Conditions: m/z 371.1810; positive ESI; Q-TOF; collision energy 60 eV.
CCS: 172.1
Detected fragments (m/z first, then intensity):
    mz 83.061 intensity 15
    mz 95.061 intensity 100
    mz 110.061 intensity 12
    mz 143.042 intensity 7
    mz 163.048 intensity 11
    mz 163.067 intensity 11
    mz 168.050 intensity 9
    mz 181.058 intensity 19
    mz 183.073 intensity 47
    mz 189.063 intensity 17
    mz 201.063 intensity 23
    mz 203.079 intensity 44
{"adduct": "[M+H]+", "formula": "C16H21F3N6O", "smiles": "Cc1n[nH]cc1CNC(=O)N(C)CC1CCc2nc(C(F)(F)F)cn2C1"}
